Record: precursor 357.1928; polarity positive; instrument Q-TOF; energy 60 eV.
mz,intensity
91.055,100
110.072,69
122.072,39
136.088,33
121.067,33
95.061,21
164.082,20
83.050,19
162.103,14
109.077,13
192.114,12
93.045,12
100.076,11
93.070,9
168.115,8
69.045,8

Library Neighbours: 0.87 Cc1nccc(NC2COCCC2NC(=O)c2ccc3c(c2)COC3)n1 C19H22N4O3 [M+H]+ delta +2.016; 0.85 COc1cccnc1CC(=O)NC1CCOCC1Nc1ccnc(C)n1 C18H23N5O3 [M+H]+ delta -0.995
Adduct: [M+H]+
Formula: C19H24N4O3
Diagnostic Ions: 91.055 = benzyl/tropylium
Groups: amide; methoxy; benzene ring; pyrimidine
Smiles: COc1ccccc1CC(=O)NC1CCOCC1Nc1ccnc(C)n1
